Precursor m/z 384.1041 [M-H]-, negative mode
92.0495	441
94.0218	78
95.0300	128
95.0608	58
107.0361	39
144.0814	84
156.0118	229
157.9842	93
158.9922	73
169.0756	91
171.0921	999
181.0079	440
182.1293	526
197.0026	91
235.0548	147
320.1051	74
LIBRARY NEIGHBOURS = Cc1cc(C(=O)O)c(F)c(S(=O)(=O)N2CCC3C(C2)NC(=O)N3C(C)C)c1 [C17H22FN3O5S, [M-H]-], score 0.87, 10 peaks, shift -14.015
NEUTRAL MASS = 385.1108
CANDIDATE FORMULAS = C16H20FN3O5S (+1.6 ppm), C11H24ClN7O2S2 (-2.0 ppm), C19H17ClFN5O (+2.1 ppm), C12H19N9O2S2 (+2.8 ppm); 133 CHNOPSFCl formulas within 10 ppm
FORMULA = C16H20FN3O5S
PRECURSOR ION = C16H19FN3O5S-
SMILES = CC(C)N1C(=O)NC2CN(S(=O)(=O)c3ccc(C(=O)O)cc3F)CCC21
INSTRUMENT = Bruker timsTOF Pro 2
COLLISION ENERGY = 40 eV
CCS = 209.6
